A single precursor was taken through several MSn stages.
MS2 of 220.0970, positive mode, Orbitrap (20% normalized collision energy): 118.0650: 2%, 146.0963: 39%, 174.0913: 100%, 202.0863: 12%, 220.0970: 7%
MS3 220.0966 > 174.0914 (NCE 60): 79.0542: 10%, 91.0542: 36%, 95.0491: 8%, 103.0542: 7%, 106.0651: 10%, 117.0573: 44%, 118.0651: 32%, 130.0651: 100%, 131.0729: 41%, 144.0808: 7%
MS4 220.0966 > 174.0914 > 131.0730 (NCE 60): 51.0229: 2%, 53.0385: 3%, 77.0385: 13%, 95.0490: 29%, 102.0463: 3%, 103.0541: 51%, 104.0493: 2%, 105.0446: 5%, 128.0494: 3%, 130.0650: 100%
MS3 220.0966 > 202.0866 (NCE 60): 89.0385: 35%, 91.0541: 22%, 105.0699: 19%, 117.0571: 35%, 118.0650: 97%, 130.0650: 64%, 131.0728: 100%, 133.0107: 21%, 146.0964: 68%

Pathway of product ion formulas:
C12H14NO3+ -(CH2O2)-> C11H12NO+ -(C2H3O)-> C9H9N+
C12H14NO3+ -(H2O)-> C12H12NO2+
- Adduct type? [M+H]+
- Identify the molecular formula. C12H13NO3
- SMILES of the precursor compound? O=C(O)CN1C(=O)CCCc2ccccc21
